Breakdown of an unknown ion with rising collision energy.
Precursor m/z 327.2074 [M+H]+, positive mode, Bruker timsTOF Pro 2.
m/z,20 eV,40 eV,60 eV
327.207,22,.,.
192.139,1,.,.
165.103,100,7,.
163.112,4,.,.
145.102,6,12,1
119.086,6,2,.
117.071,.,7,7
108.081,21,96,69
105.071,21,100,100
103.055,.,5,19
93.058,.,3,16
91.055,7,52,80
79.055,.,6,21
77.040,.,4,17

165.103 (C9H13N2O+) dominates at low energy and 105.071 (C8H9+) at high energy.
What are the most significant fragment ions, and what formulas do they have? 165.103 C9H13N2O+, 145.102 C11H13+, 108.081 C7H10N+, 105.071 C8H9+, 103.055 C8H7+, 93.058 C6H7N+, 91.055 C7H7+, 79.055 C6H7+. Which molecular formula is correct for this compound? C20H26N2O2. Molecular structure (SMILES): Cc1cccc(NC(=O)CNC(c2ccccc2)C(C)(C)CO)c1.
